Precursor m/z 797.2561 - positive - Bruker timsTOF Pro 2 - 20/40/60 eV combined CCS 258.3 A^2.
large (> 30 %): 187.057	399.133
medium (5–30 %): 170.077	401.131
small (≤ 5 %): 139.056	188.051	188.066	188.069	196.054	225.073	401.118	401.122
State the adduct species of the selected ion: [2M+H]+. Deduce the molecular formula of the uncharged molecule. C17H20F2N4O3S. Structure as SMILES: O(c1cc(OC)ccc1CNC(=O)N1CCN(c2nccs2)CC1)C(F)F.
